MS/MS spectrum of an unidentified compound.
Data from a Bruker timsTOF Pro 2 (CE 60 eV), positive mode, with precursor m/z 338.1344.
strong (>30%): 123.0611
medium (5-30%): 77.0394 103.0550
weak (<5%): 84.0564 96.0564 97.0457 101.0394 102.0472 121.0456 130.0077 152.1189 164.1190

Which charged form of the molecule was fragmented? [M+H]+. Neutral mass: 337.1260. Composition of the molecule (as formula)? C16H20FN3O2S. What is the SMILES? Cc1ccc(CS(=O)(=O)Nc2cc(C3CCCC3)[nH]n2)c(F)c1. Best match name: N-(5-cyclopentyl-1H-pyrazol-3-yl)-1-(2-fluoro-4-methylphenyl)methanesulfonamide.
